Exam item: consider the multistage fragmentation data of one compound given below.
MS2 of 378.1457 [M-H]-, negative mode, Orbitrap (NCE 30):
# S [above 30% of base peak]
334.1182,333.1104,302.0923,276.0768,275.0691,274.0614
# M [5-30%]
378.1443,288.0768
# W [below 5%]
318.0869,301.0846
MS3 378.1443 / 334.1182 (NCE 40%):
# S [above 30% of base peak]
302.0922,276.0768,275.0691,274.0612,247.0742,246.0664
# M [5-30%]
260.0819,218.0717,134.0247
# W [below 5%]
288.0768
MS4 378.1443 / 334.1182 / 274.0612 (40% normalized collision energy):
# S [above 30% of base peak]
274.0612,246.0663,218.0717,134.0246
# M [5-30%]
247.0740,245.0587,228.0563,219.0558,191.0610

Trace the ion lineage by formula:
C21H20N3O4-, minus C2H4O gives C19H16N3O3-, minus C3H8O gives C16H8N3O2-
Composition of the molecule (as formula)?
C21H21N3O4
Identify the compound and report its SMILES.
C(CO)Oc1cc2c(Nc3cccc(C#C)c3)ncnc2cc1OCCOC
